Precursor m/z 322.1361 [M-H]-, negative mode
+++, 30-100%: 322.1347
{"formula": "C19H18FN3O", "rdbe": "12", "instrument": "Orbitrap ID-X", "collision_energy": "20% (normalized)"}
